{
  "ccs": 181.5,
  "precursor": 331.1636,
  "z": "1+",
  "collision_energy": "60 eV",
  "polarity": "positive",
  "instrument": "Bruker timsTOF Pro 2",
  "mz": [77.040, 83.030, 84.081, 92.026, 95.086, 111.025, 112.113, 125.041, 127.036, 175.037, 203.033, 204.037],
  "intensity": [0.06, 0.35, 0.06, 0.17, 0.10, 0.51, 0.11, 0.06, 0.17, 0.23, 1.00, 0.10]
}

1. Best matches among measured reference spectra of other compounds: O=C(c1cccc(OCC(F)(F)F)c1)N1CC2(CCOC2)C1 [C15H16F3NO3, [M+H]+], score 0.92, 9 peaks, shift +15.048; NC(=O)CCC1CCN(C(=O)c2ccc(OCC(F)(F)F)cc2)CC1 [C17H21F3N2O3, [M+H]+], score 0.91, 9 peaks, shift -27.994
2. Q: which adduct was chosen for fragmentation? [M+H]+
3. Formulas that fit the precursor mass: C16H21F3N2O2 (+2.5 ppm), C13H22N4O6 (+7.2 ppm), C22H19FN2 (+9.4 ppm); 47 CHNOPSFCl formulas within 10 ppm
4. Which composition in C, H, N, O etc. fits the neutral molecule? C16H21F3N2O2
5. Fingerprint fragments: 84.081 = tetrahydropyridinium (piperidine type)
6. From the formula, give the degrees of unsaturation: 6
7. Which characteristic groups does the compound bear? amide; primary amine; benzene ring; piperidine; trifluoromethyl
8. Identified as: 1-{1-[4-(2,2,2-trifluoroethoxy)benzoyl]piperidin-2-yl}ethan-1-amine
9. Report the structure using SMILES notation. CC(N)C1CCCCN1C(=O)c1ccc(OCC(F)(F)F)cc1
